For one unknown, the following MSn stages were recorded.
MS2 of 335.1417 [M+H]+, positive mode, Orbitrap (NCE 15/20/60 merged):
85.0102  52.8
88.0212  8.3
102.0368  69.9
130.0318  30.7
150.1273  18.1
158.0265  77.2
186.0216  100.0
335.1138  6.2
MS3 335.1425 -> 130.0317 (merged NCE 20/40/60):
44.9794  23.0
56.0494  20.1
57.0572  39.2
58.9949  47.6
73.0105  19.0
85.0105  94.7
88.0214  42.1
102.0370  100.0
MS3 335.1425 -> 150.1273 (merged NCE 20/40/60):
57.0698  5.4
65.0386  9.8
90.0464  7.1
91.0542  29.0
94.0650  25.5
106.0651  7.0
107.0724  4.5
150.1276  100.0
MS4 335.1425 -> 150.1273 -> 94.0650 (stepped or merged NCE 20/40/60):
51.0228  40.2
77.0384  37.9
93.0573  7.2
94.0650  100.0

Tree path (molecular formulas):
C17H23N2O3S+ -(C12H15NO2)-> C5H8NOS+
C17H23N2O3S+ -(C7H7NO3S)-> C10H16N+ -(C4H8)-> C6H8N+
Question: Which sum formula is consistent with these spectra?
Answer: C17H22N2O3S
Question: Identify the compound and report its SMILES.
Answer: CCCCc1ccc(NC(=O)CN2C(=O)CSC(C)C2=O)cc1
